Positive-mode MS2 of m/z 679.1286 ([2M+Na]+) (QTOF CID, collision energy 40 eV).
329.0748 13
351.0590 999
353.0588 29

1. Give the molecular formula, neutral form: C14H14F2N2O3S
2. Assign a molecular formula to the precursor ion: C28H28F4N4NaO6S2+
